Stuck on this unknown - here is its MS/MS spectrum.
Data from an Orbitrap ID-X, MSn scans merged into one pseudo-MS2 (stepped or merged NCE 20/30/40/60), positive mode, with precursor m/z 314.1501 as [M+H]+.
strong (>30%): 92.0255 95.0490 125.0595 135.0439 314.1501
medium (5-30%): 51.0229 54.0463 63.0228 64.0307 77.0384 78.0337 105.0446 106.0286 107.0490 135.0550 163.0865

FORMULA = C17H19N3O3
SMILES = COc1cccc(C(=O)NCCCNC(=O)c2ccncc2)c1
